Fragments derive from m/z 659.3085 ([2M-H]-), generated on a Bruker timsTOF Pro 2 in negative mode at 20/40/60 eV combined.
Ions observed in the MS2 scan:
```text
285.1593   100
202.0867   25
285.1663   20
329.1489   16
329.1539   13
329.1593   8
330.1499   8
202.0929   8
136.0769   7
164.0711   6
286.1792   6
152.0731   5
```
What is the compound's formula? C18H22N2O4. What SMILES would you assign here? C1(C(=O)NC(C)(C(=O)O)c2ccccc2)CC(=O)N(CC2CC2)C1.
